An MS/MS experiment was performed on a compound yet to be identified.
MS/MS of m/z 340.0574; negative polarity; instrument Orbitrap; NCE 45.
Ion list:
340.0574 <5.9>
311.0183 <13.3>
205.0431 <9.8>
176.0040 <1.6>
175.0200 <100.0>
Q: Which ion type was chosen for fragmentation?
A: [M-H]-
Q: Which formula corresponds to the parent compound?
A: C17H15N3OS2
Q: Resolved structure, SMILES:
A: CCSc1ccc(C(=O)Nc2nc(-c3cccnc3)cs2)cc1
